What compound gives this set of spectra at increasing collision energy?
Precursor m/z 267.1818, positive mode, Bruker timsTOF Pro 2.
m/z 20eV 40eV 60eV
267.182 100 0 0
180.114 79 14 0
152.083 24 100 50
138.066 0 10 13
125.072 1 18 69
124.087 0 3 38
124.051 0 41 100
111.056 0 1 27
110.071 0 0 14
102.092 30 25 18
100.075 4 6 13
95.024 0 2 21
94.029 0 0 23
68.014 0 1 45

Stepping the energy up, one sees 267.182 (C13H23N4O2+) lose its lead to 124.051 (C5H6N3O+).
- Adduct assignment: [M+H]+
- Exercise: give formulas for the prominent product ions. 180.114 C9H14N3O+; 152.083 C7H10N3O+; 138.066 C6H8N3O+; 125.072 C6H9N2O+; 124.087 C6H10N3+; 124.051 C5H6N3O+; 111.056 C5H7N2O+; 110.071 C5H8N3+
- Formula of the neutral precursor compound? C13H22N4O2
- What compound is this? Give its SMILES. CCOc1cc(N2CCCN(CCO)CC2)ncn1
- Which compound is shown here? 2-[4-(6-ethoxypyrimidin-4-yl)-1,4-diazepan-1-yl]ethan-1-ol
